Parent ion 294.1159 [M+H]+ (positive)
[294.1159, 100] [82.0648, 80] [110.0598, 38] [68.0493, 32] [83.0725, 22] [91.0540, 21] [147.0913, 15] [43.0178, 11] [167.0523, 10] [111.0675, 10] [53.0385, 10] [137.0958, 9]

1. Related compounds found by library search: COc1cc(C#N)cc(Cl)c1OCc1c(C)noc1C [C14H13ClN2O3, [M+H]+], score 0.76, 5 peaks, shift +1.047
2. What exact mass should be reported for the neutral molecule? 293.1086
3. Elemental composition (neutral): C15H19NO3S
4. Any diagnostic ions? 91.0540 = benzyl/tropylium
5. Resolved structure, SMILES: Cc1noc(C)c1CS(=O)(=O)c1ccc(C(C)C)cc1
6. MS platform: Orbitrap ID-X, MSn scans merged into one pseudo-MS2
7. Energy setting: NCE 20/30/40/60 merged
